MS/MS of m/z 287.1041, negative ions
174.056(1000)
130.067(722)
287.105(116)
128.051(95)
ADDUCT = [M-H]-
FORMULA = C15H16N2O4
FRAGMENTS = 130.067 C9H8N-, 128.051 C9H6N-
GROUPS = carboxylic acid, amide, benzene ring, indole, morpholine
SMILES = Cn1cc(C(=O)N2CCOCC2C(=O)O)c2ccccc21
INSTRUMENT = Bruker timsTOF Pro 2
COLLISION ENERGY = 20/40/60 eV combined
CCS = 171.7
